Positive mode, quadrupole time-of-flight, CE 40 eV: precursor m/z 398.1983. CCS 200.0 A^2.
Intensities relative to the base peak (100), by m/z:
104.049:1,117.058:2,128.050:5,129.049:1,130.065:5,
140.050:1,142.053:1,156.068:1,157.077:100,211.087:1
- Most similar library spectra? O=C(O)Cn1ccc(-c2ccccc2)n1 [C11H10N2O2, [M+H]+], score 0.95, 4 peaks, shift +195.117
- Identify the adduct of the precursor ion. [M+H]+
- Monoisotopic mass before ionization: 397.1903
- Predicted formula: C24H23N5O
- What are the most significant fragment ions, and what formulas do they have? 157.077 C10H9N2+, 128.050 C9H6N+
- Identify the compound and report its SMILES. n1cc(CN(C)C(=O)c2cc(C3CC3)nn2-c2ccccc2)cn1-c1ccccc1
